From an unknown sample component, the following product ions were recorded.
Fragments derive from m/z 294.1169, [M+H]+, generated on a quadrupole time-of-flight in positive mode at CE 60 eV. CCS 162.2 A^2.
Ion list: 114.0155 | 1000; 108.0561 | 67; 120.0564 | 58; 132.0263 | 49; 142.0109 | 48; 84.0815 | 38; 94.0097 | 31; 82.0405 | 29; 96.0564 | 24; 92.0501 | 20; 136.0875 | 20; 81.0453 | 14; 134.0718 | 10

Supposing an [M+H]+ ion, M works out to 294.1169 - 1.0073 = 293.1096 Da.
Formula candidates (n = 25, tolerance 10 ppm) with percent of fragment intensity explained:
C10H14F3N5O2 -1.1 ppm, 100%
C13H13F2N5O +2.8 ppm, 100%
C11H18F2N3O2P -2.9 ppm, 100%
C10H17F2N5OS -8.7 ppm, 100%
C8H16FN7O2S +8.9 ppm, 100%
On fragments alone C13H13F2N5O and C10H14F3N5O2 are a draw. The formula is C13H13F2N5O (+2.8 ppm, RDBE 9).
Here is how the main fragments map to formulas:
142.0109 C6H2F2NO+, loss of C7H12N4
114.0155 C5H2F2N+, loss of C8H12N4O
108.0561 C5H6N3+, loss of C8H8F2N2O
84.0815 C5H10N+, loss of C8H4F2N4O; tetrahydropyridinium (piperidine type)
Fragment-to-structure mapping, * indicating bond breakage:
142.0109 *C(=O)c1ncc(F)cc1F
114.0155 *c1ncc(F)cc1F
108.0561 *CCC(*)c1nc[nH]n1
84.0815 *C1CCCCN1*
It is 3,5-difluoro-2-[2-(1H-1,2,4-triazol-3-yl)piperidine-1-carbonyl]pyridine, C13H13F2N5O; SMILES string [nH]1cnc(C2CCCCN2C(=O)c2ncc(F)cc2F)n1.
FYI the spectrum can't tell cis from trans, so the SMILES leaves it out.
